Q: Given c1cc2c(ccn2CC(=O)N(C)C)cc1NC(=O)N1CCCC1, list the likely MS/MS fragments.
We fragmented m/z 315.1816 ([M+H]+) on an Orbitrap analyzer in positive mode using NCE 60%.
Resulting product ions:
<MZ>55.0540 58.0649 72.0804 93.0444 98.0598 171.0553 186.0664 215.0509 216.1137</MZ>
<I>0.143 0.023 1.000 0.038 0.056 0.483 0.028 0.079 0.029</I>
<ion>"C4H7+" "C3H8N+" "C4H10N+" "C5H5N2+" "C5H8NO+" "C10H7N2O+" "C10H8N3O+" "" "C12H14N3O+"</ion>
